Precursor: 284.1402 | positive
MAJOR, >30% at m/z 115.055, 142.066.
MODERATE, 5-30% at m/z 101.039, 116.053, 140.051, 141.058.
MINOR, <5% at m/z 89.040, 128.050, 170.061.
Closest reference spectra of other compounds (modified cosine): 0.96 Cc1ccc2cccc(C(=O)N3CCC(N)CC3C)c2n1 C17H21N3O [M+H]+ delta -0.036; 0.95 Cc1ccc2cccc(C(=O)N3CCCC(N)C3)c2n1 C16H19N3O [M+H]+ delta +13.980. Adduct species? [M+H]+. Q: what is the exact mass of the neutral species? 283.1321. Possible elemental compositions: C16H17N3O2 (+3.0 ppm), C11H23FNO4P (-6.9 ppm), C11H15F2N7 (-9.8 ppm); 20 CHNOPSFCl formulas within 10 ppm. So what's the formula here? C16H17N3O2. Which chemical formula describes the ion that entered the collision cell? C16H18N3O2+. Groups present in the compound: amide; benzene ring; pyridine. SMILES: CC(=O)NC1CN(C(=O)c2cc3ccccc3nc2C)C1. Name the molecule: N-[1-(2-methylquinoline-3-carbonyl)azetidin-3-yl]acetamide. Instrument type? Bruker timsTOF Pro 2. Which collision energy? 60 eV. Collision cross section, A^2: 165.7.
